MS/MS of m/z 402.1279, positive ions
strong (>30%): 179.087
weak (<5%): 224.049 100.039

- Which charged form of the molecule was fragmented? [M+H]+
- State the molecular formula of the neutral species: C20H20FN3O3S
- Major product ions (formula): 179.087 C11H12FO+
- Which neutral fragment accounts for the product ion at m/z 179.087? C9H9N3O2S
- Inferred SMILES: CC1(C)CC(NC(=O)CCc2nc(-c3cccs3)no2)c2ccc(F)cc2O1
- Instrument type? Orbitrap ID-X
- Energy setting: NCE 15
